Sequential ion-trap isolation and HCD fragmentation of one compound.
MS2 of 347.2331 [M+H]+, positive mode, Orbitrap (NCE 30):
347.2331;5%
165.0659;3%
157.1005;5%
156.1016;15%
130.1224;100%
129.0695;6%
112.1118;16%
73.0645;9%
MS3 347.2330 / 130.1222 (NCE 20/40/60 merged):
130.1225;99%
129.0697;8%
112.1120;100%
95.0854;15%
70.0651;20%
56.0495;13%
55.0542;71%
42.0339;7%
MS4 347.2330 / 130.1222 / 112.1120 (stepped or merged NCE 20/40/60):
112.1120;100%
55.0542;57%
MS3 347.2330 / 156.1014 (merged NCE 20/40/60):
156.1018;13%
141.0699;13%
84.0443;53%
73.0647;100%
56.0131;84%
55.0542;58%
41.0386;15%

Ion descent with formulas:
C20H31N2O3+, minus C13H15NO2 gives C7H16NO+, minus H2O gives C7H14N+
C20H31N2O3+, minus C12H17NO gives C8H14NO2+
formula: C20H30N2O3
smiles: CC1CN(C(=O)NCC2(c3ccccc3)CCOCC2)CC(C)(C)O1
